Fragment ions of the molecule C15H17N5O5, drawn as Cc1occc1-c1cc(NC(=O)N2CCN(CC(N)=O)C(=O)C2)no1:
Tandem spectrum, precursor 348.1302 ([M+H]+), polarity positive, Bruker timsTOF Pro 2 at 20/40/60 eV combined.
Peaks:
strong (>30%): 85.077 141.067 156.078 191.046 303.110 331.105
medium (5-30%): 135.056 163.051
